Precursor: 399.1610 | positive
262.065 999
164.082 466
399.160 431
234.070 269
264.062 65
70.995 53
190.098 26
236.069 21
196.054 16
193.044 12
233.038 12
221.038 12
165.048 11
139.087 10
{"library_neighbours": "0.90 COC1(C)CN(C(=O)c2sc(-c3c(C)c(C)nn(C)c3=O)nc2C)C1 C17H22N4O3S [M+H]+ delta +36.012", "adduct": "[M+H]+", "formula": "C19H22N6O2S", "fragments": "262.065 C12H12N3O2S+; 234.070 C11H12N3OS+; 164.082 C8H10N3O+", "smiles": "Cc1cnn(C2CN(C(=O)c3sc(-c4c(C)c(C)nn(C)c4=O)nc3C)C2)c1", "instrument": "Bruker timsTOF Pro 2", "collision_energy": "stepped 20/40/60 eV", "ccs": "199.8"}
